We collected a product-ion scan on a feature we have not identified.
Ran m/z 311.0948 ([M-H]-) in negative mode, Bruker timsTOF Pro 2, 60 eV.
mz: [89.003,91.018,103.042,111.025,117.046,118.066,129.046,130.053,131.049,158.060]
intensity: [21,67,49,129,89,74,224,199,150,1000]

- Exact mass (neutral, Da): 312.1023
- Molecular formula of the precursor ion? C16H12FN4O2-
- What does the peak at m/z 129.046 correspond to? C8H5N2-
- What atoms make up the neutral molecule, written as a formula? C16H13FN4O2
- Functional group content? amide; phenol; benzene ring; aryl fluoride
- What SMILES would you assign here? C(=O)(Nc1ccc(-c2ncn(C)n2)cc1)c1ccc(F)cc1O
